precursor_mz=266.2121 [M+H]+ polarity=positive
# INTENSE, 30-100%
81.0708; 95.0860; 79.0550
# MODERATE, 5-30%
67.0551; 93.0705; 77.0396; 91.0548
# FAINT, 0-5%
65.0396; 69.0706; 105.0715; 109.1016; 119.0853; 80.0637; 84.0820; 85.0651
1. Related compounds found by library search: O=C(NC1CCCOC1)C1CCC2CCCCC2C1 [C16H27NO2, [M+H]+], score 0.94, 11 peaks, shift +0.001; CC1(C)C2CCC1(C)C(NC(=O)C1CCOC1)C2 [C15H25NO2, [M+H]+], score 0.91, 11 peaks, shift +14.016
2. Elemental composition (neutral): C16H27NO2
3. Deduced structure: CC1COCC1NC(=O)C1CCC2CCCCC2C1
4. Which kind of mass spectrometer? Bruker timsTOF Pro 2
5. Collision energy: 60 eV
6. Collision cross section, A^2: 167.7
